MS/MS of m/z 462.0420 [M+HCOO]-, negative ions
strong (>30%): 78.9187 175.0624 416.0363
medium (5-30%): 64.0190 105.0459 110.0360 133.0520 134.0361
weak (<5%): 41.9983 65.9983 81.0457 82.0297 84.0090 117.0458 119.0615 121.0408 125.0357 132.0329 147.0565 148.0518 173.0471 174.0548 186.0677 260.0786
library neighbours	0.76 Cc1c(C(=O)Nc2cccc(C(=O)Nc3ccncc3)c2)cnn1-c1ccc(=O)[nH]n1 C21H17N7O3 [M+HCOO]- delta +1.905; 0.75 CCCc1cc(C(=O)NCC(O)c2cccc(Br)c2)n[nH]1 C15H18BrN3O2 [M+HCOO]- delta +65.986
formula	C17H16BrN5O3
diagnostic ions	78.9187 = bromide; 41.9983 = cyanate
smiles	Cc1c(C(=O)NCC(O)c2cccc(Br)c2)cnn1-c1ccc(=O)[nH]n1
instrument	Orbitrap ID-X, MSn scans merged into one pseudo-MS2
collision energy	stepped or merged NCE 15/20/40/60
